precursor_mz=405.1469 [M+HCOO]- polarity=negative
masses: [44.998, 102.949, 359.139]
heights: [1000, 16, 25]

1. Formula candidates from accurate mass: C19H21FN2O4 (+0.4 ppm), C17H23F3N2OS (+1.0 ppm), C15H30Cl2O5 (+4.6 ppm); 43 CHNOPSFCl formulas within 5 ppm
2. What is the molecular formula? C19H21FN2O4
3. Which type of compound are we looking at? Organoheterocyclic compounds > Quinolines and derivatives > Quinoline carboxylic acids
4. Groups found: carboxylic acid, alcohol, aniline nitrogen, benzene ring, pyridine, piperidine, aryl fluoride
5. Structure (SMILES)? CC1CCc2c(N3CCC(O)CC3)c(F)cc3c(=O)c(C(=O)O)cn1c23
6. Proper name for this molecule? nadifloxacin
7. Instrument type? Orbitrap ID-X
8. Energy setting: NCE 15/20/60 merged
